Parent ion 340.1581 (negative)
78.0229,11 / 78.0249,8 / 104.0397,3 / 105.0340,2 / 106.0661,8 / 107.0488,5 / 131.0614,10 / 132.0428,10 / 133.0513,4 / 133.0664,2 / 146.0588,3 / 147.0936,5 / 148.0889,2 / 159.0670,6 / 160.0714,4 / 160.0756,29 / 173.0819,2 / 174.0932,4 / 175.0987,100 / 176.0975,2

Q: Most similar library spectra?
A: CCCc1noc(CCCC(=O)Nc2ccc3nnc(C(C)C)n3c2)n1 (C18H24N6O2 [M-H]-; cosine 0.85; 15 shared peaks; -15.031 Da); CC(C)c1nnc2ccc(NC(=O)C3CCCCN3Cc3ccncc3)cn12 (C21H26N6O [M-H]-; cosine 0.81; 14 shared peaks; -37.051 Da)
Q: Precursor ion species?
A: [M-H]-
Q: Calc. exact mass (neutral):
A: 341.1652
Q: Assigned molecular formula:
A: C18H20FN5O
Q: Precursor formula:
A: C18H19FN5O-
Q: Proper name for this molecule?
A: 1-[2-(3-fluorophenyl)ethyl]-3-[3-(propan-2-yl)-[1,2,4]triazolo[4,3-a]pyridin-6-yl]urea
Q: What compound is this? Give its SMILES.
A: C(C)(C)c1nnc2ccc(NC(=O)NCCc3cccc(F)c3)cn12
Q: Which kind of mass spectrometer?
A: Bruker timsTOF Pro 2
Q: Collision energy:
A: 60 eV
Q: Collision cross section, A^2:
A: 190.2
